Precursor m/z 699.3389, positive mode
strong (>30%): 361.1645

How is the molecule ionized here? [2M+Na]+. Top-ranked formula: C19H22N4O2. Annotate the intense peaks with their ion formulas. 361.1645 C19H22N4NaO2+. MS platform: Bruker timsTOF Pro 2. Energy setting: 20 eV. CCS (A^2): 267.9.
